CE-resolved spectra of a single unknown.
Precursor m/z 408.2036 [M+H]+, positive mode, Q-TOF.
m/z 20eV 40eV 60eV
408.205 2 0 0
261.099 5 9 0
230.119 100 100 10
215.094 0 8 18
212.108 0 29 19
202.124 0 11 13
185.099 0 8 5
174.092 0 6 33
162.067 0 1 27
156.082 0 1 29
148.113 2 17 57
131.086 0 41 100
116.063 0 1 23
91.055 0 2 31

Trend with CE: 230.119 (C14H16NO2+) dominant early, 131.086 (C10H11+) dominant late.
{"fragments": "230.119 C14H16NO2+; 215.094 C11H11N4O+; 212.108 C14H14NO+; 202.124 C13H16NO+; 174.092 C11H12NO+; 162.067 C8H8N3O+; 156.082 C11H10N+; 148.113 C10H14N+", "formula": "C22H25N5O3", "smiles": "Cc1cccc2c1CN(C(=O)CCC(=O)Nc1ccc3c(n1)n(C)c(=O)n3C)CC2"}
